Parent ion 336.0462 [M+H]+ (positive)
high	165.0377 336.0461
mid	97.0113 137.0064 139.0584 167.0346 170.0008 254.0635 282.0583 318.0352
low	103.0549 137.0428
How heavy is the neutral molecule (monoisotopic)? 335.0383. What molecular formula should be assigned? C16H14ClNO3S. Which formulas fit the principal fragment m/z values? 318.0352 C16H13ClNO2S+; 282.0583 C16H12NO2S+; 254.0635 C15H12NOS+; 170.0008 C7H5ClNO2+; 165.0377 C9H9OS+; 139.0584 C8H11S+; 137.0064 C7H5OS+; 97.0113 C5H5S+. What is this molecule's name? 4-chloro-3-(4,5,6,7-tetrahydro-1-benzothiophene-2-amido)benzoic acid. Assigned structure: O=C(O)c1ccc(Cl)c(NC(=O)c2cc3c(s2)CCCC3)c1. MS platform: Bruker timsTOF Pro 2. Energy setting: 20/40/60 eV combined. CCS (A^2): 178.5.
